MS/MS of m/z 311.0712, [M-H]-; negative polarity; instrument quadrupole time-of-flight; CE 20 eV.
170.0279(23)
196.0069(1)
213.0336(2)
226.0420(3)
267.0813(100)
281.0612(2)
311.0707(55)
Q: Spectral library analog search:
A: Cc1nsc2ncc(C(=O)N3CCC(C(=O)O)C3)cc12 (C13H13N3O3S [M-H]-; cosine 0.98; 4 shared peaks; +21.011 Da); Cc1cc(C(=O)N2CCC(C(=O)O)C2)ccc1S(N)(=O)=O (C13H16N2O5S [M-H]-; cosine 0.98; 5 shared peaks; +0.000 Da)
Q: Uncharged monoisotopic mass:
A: 312.0780
Q: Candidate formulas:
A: C13H16N2O5S (+1.6 ppm), C7H14F5N4O2P (+3.3 ppm), C13H16F4O2S (-7.2 ppm), C17H8N6O (+8.1 ppm); 68 CHNOPSFCl formulas within 10 ppm
Q: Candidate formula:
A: C13H16N2O5S
Q: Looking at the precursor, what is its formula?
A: C13H15N2O5S-
Q: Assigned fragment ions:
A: 267.0813 C12H15N2O3S-, 226.0420 C9H10N2O3S-, 170.0279 C7H8NO2S-
Q: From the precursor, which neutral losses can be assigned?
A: CO2 (carbon dioxide) to 267.0813
Q: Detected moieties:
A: carboxylic acid; amide; sulfonamide; benzene ring; pyrrolidine
Q: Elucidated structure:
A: CNS(=O)(=O)c1ccc(C(=O)N2CCC(C(=O)O)C2)cc1
Q: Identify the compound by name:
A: 1-[4-(methylsulfamoyl)benzoyl]pyrrolidine-3-carboxylic acid
